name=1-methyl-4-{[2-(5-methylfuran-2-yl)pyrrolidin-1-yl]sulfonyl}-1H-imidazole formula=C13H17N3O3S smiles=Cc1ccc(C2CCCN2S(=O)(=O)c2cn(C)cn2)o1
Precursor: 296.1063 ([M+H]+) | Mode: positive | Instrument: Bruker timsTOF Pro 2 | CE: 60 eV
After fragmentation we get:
77.0375:15; 77.0405:19; 81.0461:19; 91.0545:100; 95.0479:8; 115.0548:29; 115.0574:8; 136.0747:7
CCS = 232.5
